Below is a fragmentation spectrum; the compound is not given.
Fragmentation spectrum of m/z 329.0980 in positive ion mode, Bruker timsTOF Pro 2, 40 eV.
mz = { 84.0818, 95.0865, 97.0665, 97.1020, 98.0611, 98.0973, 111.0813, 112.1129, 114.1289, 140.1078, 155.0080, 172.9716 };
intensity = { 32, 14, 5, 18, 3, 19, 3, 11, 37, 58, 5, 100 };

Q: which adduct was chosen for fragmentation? [M+H]+. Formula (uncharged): C13H21BrN4O. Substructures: urea, pyrazole, aryl bromide. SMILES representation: CC1CCCN(C(=O)NCc2nn(C)cc2Br)CC1. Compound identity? N-[(4-bromo-1-methyl-1H-pyrazol-3-yl)methyl]-4-methylazepane-1-carboxamide.
